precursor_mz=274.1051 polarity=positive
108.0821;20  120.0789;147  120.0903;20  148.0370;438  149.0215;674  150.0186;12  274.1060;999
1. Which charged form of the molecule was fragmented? [M+Na]+
2. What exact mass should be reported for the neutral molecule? 251.1158
3. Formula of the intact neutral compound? C13H17NO4
4. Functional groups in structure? carboxylic acid; amide; furan
5. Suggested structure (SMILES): Cc1ccc(C(=O)NC2(C(=O)O)CCCCC2)o1
6. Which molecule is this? 1-(5-methylfuran-2-amido)cyclohexane-1-carboxylic acid
7. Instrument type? Bruker timsTOF Pro 2
8. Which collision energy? 20 eV
9. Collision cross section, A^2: 168.2
